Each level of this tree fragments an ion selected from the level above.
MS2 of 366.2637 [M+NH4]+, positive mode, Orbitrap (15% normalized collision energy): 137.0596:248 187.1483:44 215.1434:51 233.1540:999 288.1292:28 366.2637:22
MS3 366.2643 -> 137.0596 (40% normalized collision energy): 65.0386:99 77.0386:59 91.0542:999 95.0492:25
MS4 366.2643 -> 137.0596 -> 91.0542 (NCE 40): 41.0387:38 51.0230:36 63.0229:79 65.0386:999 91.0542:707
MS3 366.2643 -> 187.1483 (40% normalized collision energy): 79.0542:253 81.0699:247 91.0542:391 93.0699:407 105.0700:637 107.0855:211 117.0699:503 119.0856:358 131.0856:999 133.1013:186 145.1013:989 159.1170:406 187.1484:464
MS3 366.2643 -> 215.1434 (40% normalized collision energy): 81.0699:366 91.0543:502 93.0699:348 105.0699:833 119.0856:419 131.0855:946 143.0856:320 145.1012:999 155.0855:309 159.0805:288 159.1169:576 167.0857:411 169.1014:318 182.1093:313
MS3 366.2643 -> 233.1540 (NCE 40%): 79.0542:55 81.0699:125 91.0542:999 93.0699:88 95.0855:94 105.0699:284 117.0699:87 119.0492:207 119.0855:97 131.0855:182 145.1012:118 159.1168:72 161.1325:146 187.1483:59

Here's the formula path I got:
C21H36NO4+ -(C13H27NO2)-> C8H9O2+ -(CH2O2)-> C7H7+
C21H36NO4+ -(C7H17NO4)-> C14H19+
C21H36NO4+ -(C6H17NO3)-> C15H19O+
C21H36NO4+ -(C6H15NO2)-> C15H21O2+
1. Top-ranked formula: C21H32O4
2. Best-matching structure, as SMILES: C=C(C(=O)O)C1CC(OC(=O)CC(C)CC)C2(C)CCCC(=C)C2C1
